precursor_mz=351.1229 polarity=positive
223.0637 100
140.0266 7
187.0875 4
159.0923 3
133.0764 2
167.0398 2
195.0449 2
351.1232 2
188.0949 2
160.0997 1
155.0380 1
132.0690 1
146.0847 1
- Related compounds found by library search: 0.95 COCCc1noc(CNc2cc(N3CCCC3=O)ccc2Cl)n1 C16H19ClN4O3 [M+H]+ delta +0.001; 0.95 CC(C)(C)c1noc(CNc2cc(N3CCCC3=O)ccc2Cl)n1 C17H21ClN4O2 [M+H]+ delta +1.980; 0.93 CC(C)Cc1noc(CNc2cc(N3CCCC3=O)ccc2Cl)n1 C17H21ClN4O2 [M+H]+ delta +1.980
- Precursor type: [M+H]+
- Neutral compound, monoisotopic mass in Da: 350.1146
- Candidate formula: C16H19ClN4O3
- Proposed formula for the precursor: C16H20ClN4O3+
- Which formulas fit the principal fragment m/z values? 223.0637 C11H12ClN2O+, 187.0875 C11H11N2O+, 140.0266 C7H7ClN+
- Neutral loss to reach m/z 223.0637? C5H8N2O2
- how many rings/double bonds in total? 9
- So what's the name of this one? 1-[4-chloro-3-({[3-(1-methoxyethyl)-1,2,4-oxadiazol-5-yl]methyl}amino)phenyl]pyrrolidin-2-one
- Which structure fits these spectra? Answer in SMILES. COC(C)c1noc(CNc2cc(N3CCCC3=O)ccc2Cl)n1
- Which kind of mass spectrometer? Bruker timsTOF Pro 2
- Which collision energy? 20/40/60 eV combined
- Collision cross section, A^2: 172.4
